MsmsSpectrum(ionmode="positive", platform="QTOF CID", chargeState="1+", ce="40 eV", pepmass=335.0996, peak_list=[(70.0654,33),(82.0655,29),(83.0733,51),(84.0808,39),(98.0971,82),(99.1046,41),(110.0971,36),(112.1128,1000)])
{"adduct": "[M+H]+", "formula": "C14H20ClFN2O2S", "fragments": "112.1128 C7H14N+, 98.0971 C6H12N+, 83.0733 C5H9N+", "diagnostic_ions": "84.0808 = tetrahydropyridinium (piperidine type)", "smiles": "CN1CCC(CN(C)S(=O)(=O)c2ccc(F)cc2Cl)CC1"}
